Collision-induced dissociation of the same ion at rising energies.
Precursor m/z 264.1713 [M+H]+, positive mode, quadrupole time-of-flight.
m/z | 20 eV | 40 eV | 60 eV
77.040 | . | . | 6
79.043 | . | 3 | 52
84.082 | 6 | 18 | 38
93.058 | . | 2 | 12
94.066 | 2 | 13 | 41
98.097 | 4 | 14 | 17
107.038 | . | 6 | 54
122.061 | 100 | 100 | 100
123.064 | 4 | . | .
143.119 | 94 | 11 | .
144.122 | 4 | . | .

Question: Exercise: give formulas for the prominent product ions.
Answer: 143.119 C7H15N2O+, 122.061 C7H8NO+, 107.038 C6H5NO+, 98.097 C6H12N+, 94.066 C6H8N+, 93.058 C6H7N+, 84.082 C5H10N+, 79.043 C5H5N+
Question: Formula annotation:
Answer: C14H21N3O2
Question: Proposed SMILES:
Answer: CCc1[nH]ccc1C(=O)N(C)C1CCCCNC1=O
Question: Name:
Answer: 2-ethyl-N-methyl-N-(2-oxoazepan-3-yl)-1H-pyrrole-3-carboxamide
